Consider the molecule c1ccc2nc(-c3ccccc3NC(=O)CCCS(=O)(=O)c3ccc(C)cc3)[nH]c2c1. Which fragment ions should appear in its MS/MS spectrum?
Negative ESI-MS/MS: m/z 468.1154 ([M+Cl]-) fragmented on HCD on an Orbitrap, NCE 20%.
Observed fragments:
208.087 / 15% "C13H10N3-"
332.150 / 14%
422.120 / 7%
432.139 / 100% "C24H22N3O3S-"
